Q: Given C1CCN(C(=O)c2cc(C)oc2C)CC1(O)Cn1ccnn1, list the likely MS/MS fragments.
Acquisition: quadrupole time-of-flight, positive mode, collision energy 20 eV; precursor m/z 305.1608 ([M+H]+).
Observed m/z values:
96.0816:7 123.0449:100 165.1145:10 206.1185:6 209.1040:2 236.1309:2 277.1551:2 305.1613:13
Ion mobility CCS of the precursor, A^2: 168.5
